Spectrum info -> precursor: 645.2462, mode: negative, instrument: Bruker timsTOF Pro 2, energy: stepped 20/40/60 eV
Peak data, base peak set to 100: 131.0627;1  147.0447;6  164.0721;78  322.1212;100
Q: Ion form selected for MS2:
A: [2M-H]-
Q: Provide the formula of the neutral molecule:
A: C18H17N3O3
Q: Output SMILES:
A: O=C(Cc1cn2ccccc2n1)NC(Cc1ccccc1)C(=O)O
